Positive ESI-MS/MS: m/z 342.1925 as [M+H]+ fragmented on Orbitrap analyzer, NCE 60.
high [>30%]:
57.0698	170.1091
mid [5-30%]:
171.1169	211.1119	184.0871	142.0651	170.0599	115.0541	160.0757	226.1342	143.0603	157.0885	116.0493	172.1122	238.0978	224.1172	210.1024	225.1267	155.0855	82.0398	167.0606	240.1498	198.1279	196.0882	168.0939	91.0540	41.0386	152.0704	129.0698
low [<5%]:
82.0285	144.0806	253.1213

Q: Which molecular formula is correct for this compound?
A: C18H23N5O2
Q: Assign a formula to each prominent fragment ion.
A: 211.1119 C15H15O+, 184.0871 C11H10N3+, 172.1122 C12H14N+, 115.0541 C9H7+, 57.0698 C4H9+
Q: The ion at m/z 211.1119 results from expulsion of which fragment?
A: C3H9N5O
Q: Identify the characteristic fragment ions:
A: 91.0540 = benzyl/tropylium, 57.0698 = butyl cation
Q: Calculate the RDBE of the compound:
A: 10
Q: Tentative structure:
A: CCOC(=O)C1=C(C)Nc2nnnn2C1c1ccc(C(C)(C)C)cc1
